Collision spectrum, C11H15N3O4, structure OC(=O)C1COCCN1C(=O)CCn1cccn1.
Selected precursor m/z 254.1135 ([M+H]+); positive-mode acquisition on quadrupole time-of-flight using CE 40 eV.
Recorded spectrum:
big peaks [>30%]: 86.061 [C4H8NO+] 130.051 [C5H8NO3+] | mid-size peaks [5-30%]: 69.046 [C3H5N2+] 123.056 [C6H7N2O+] 132.066 [C5H10NO3+] 140.071 [C7H10NO2+] 186.077 [C8H12NO4+] | small peaks [<5%]: 112.040 [C5H6NO2+]
Collision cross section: 152.8
